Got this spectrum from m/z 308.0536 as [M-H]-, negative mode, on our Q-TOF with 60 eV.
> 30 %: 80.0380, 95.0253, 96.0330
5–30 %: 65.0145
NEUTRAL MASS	309.0606
PRECURSOR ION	C13H14N3O2S2-
FRAGMENTS	80.0380 C4H4N2-, 65.0145 C3HN2-
FORMULA	C13H15N3O2S2
RDBE	8
GROUPS	aniline nitrogen; sulfonamide; thioether; benzene ring; imidazole
NAME	3-methyl-4-[(2-methyl-1H-imidazol-5-yl)sulfonyl]-3,4-dihydro-2H-1,4-benzothiazine
SMILES	Cc1ncc(S(=O)(=O)N2c3ccccc3SCC2C)[nH]1
